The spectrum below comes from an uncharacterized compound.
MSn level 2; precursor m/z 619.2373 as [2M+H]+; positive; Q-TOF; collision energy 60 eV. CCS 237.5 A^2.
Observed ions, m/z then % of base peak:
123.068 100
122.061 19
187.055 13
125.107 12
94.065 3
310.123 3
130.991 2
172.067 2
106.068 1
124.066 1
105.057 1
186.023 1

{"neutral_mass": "309.1147", "precursor_ion": "C28H39N6O6S2+", "fragments": "125.107 C7H13N2+; 122.061 C7H8NO+; 94.065 C6H8N+", "formula": "C14H19N3O3S", "rdbe": "7", "groups": "phenol; aniline nitrogen; sulfonamide; benzene ring; imidazole", "smiles": "CCC(C)n1cnc(S(=O)(=O)Nc2ccc(C)c(O)c2)c1"}
